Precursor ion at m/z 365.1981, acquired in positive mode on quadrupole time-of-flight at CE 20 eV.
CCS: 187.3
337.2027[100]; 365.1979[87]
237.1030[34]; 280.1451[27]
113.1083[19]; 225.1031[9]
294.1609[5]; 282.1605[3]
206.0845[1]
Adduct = [M+H]+
Formula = C21H24N4O2
Fragments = 337.2027 C20H25N4O+; 280.1451 C17H18N3O+; 237.1030 C15H13N2O+; 225.1031 C14H13N2O+; 113.1083 C6H13N2+
Smiles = c1cccc2nc(CN3CCCNC(=O)C3C)n(-c3ccc(OC)cc3)c12
